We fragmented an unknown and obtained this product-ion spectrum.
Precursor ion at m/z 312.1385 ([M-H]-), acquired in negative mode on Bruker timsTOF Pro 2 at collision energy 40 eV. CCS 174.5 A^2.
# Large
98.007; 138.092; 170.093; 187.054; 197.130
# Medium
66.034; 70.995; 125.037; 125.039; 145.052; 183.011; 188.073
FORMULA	C14H23N3O3S
SMILES	CN(C)C(=O)CNC(=O)C1CSCN1C(=O)C1CCCC1
